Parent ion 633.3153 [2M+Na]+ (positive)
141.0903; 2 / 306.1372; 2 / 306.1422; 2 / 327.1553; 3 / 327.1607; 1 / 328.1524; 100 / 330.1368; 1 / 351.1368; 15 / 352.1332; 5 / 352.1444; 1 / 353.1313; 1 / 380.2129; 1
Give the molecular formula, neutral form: C17H23NO4
Please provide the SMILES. CC1CCC(CCC(=O)N(C)Cc2ccc(C(=O)O)cc2)O1
MS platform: Bruker timsTOF Pro 2
Energy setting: stepped 20/40/60 eV
CCS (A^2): 240.8
